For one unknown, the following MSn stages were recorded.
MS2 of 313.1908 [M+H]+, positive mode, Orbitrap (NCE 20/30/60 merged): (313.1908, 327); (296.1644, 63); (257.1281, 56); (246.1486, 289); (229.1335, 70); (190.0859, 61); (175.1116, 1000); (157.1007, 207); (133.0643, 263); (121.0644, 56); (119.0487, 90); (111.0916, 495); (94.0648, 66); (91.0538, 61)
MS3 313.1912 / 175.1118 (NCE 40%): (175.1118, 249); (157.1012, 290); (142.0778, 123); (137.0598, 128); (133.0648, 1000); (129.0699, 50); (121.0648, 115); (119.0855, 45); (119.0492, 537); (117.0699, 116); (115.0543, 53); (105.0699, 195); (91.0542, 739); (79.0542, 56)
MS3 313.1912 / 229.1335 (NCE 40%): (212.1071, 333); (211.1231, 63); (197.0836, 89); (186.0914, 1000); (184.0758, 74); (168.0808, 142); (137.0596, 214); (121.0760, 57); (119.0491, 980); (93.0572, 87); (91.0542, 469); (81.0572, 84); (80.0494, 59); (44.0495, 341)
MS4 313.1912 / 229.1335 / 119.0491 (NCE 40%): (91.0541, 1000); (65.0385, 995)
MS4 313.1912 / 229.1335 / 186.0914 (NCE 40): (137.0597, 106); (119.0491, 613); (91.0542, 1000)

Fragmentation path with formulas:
C19H25N2O2+, minus C7H10N2O gives C12H15O+
C19H25N2O2+, minus C5H8O gives C14H17N2O+, minus C6H10N2 gives C8H7O+
C19H25N2O2+, minus C5H8O gives C14H17N2O+, minus C2H5N gives C12H12NO+
Question: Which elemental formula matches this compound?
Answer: C19H24N2O2
Question: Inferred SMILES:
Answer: CC1(C)CCc2cc(CC(=O)NCCn3cccc3)ccc2O1
Question: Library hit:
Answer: 2-(2,2-dimethyl-3,4-dihydro-2H-chromen-6-yl)-N-[2-(1H-pyrrol-1-yl)ethyl]acetamide
